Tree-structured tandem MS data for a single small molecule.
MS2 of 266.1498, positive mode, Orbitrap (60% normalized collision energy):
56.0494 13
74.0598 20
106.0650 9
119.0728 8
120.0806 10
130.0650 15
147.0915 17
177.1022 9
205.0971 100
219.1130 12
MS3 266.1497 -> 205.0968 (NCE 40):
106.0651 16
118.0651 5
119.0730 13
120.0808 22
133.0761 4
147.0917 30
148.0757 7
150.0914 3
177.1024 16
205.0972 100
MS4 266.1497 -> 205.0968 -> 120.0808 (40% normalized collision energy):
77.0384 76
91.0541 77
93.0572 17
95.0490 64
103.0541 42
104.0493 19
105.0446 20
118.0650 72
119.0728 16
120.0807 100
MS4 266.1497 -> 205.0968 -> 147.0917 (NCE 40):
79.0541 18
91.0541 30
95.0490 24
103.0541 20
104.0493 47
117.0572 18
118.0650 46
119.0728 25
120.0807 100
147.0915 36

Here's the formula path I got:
C13H20N3O3+ -(C2H7NO)-> C11H13N2O2+ -(C3H3NO2)-> C8H10N+
C13H20N3O3+ -(C2H7NO)-> C11H13N2O2+ -(C2H2O2)-> C9H11N2+
ADDUCT: [M+H]+
FORMULA: C13H19N3O3
SMILES: NCC(O)CNc1ccc(N2CCOCC2=O)cc1
